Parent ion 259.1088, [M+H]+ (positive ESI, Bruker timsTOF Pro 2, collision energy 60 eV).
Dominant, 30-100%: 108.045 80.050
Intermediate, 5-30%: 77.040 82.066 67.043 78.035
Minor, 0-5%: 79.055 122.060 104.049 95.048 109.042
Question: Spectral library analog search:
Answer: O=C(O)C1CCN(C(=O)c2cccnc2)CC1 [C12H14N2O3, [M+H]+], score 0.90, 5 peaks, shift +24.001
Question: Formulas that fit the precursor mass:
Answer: C14H14N2O3 (+4.2 ppm), C14H14F4 (-6.4 ppm), C11H18ClF3O (+6.6 ppm), C9H20F2N2S2 (-8.0 ppm), C9H12F2N6O (-9.8 ppm); 25 CHNOPSFCl formulas within 10 ppm
Question: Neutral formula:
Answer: C14H14N2O3
Question: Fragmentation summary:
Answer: 108.045 C6H6NO+; 80.050 C5H6N+; 77.040 C6H5+
Question: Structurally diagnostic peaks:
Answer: 77.040 = phenyl
Question: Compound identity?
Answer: 2-methyl-4-(1-methyl-1H-pyrrole-2-amido)benzoic acid
Question: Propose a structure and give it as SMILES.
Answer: Cc1cc(NC(=O)c2cccn2C)ccc1C(=O)O
